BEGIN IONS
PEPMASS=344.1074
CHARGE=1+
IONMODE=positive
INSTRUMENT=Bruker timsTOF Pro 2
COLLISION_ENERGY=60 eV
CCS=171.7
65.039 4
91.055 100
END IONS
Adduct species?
[M+H]+
From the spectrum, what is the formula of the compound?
C17H17N3O3S
Formula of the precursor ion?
C17H18N3O3S+
Which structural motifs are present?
amide; thioether; benzene ring; furan
SMILES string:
CC(SCc1ccccc1)C(=O)NCc1noc(-c2ccco2)n1
